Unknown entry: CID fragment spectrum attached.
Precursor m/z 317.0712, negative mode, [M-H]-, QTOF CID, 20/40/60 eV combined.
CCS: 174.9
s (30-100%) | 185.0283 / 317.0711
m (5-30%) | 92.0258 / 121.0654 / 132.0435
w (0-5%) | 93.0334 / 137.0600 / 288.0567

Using [M-H]-, the arithmetic 317.0712 + 1.0073 gives 318.0785 Da for M.
74 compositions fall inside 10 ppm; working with C14H14N4O3S (-0.6 ppm; RDBE 10).
Fragments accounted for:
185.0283 C8H9O3S-, loss of C6H4N4
121.0654 C8H9O-, loss of C6H4N4O2S
Assigned: N-(1H-1,2,3-benzotriazol-5-yl)-3-ethoxybenzene-1-sulfonamide / C14H14N4O3S / CCOc1cccc(S(=O)(=O)Nc2ccc3[nH]nnc3c2)c1
